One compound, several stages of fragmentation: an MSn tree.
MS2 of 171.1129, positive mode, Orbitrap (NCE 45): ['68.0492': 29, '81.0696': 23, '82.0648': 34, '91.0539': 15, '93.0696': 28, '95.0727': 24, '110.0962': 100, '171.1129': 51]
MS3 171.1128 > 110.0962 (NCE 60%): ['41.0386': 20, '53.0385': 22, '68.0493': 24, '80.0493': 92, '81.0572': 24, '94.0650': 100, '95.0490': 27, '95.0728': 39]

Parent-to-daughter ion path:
C8H15N2O2+ -(CH3NO2)-> C7H12N+
ADDUCT	[M+H]+
FORMULA	C8H14N2O2
SMILES	C1CN2CCC1C(N)(C(=O)O)C2
